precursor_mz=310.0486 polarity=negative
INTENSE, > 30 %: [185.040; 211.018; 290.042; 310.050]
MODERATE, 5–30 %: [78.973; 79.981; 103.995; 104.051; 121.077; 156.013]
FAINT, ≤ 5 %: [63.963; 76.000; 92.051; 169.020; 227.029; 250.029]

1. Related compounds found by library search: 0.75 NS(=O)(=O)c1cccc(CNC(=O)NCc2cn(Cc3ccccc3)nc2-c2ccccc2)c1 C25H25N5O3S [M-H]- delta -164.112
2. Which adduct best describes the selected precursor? [M-H]-
3. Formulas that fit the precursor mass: C13H14NO6P (0.0 ppm), C10H12F3N3O3S (+2.3 ppm), C7H12Cl2FN9 (-5.8 ppm); 65 CHNOPSFCl formulas within 10 ppm
4. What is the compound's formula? C10H12F3N3O3S
5. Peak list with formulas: 290.042 C10H10F2N3O3S-, 211.018 C8H7N2O3S-, 156.013 C6H6NO2S-, 104.051 C7H6N-, 79.981 H2NO2S-
6. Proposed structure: NS(=O)(=O)c1ccc(CNC(=O)NCC(F)(F)F)cc1
7. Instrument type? Bruker timsTOF Pro 2
8. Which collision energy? stepped 20/40/60 eV
9. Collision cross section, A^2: 171.8
